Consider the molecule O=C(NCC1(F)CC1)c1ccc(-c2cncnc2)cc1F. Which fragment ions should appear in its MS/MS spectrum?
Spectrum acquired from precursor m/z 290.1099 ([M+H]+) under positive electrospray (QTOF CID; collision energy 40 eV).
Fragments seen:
|mass|rel. int.|
|---:|---:|
|174.059|999|
|290.111|268|
|270.104|173|
|200.062|161|
|218.074|157|
|230.074|116|
|173.052|85|
|201.047|68|
|222.103|44|
|148.056|38|
|250.099|32|
|203.063|30|
|242.109|21|
|255.081|20|
|121.045|20|
|147.025|20|
Collision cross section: 178.2
